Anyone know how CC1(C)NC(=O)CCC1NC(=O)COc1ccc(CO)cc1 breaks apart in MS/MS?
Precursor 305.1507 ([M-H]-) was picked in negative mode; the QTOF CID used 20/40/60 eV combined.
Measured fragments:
INTENSE (above 30% of base peak)	105.0350 / 123.0449 / 305.1515
MODERATE (5-30%)	77.0405 / 247.1456
FAINT (below 5%)	163.0401 / 180.0665 / 229.1343
